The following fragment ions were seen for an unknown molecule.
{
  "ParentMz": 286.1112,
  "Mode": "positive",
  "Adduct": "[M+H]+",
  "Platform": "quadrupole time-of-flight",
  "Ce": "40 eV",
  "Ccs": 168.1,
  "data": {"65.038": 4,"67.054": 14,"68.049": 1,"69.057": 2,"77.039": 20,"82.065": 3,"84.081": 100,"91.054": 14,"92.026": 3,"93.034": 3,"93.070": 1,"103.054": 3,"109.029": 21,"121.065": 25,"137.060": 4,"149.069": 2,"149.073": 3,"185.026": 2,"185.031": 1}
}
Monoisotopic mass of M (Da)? 285.1035. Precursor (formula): C13H20NO4S+. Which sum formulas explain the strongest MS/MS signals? 121.065 C8H9O+, 84.081 C5H10N+, 77.039 C6H5+. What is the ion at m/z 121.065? C8H9O+. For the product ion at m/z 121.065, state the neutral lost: C5H11NO3S. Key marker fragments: 77.039 = phenyl. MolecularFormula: C13H19NO4S. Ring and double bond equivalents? 5. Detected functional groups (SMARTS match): sulfonamide, benzene ring. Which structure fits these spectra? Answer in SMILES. CCOc1ccc(S(=O)(=O)NCC2CCCO2)cc1.
